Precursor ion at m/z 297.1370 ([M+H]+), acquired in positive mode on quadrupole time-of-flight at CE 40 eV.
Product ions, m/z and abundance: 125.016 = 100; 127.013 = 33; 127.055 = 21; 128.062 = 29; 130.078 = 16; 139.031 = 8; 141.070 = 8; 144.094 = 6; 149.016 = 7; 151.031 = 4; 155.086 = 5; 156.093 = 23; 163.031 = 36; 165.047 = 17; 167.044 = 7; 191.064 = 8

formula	C15H21ClN2O2
precursor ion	C15H22ClN2O2+
smiles	CCNC(=O)NCC1(c2cccc(Cl)c2)CCOCC1
